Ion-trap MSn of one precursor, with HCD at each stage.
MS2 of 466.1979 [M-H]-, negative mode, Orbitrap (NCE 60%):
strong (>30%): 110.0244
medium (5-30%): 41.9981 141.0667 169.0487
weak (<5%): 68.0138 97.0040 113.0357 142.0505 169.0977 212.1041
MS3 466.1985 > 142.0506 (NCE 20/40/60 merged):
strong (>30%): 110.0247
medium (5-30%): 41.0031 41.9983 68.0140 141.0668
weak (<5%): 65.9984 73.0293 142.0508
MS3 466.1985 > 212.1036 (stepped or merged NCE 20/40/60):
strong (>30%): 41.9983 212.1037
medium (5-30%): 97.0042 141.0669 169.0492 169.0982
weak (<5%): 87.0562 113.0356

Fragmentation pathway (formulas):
C22H29FN3O7- -(C16H21FN2O4)-> C6H8NO3-
C22H29FN3O7- -(C13H15FO4)-> C9H14N3O3-
Question: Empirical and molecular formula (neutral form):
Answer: C22H30FN3O7
Question: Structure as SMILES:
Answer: COC(=O)CC(NC(=O)C(C)NC(=O)C(NC(=O)OCc1ccccc1)C(C)C)C(=O)CF
